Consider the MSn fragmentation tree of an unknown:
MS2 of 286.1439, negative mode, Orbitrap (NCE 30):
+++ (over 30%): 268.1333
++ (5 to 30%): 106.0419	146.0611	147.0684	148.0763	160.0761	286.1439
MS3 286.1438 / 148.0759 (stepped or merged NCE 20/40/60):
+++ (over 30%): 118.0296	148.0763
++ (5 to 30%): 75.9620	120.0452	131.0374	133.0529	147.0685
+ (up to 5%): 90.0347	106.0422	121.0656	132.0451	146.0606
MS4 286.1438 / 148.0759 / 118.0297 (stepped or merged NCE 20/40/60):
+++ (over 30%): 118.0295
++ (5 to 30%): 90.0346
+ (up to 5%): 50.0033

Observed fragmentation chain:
C17H20NO3-, minus C8H10O2 gives C9H10NO-, minus C2H6 gives C7H4NO-
- Adduct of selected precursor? [M-H]-
- Top-ranked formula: C17H21NO3
- Which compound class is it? Benzene and substituted derivatives / Phenethylamines
- Identified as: ritodrine
- Tentative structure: CC(NCCc1ccc(O)cc1)C(O)c1ccc(O)cc1
